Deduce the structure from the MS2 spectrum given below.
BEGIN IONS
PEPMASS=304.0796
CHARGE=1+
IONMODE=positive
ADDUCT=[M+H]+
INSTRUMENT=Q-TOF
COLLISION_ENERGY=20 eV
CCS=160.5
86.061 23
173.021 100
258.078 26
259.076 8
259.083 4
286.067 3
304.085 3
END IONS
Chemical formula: C13H12F3NO4
Please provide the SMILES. O=C(O)C1COCCN1C(=O)c1cccc(C(F)(F)F)c1
